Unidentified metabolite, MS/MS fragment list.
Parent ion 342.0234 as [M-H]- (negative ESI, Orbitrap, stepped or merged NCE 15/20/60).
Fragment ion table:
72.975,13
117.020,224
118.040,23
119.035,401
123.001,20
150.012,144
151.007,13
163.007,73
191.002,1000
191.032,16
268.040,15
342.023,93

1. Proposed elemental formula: C13H9N7OS2
2. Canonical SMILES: c1ccc(NC(=O)CSc2ncnc3nc[nH]c23)c2nsnc12
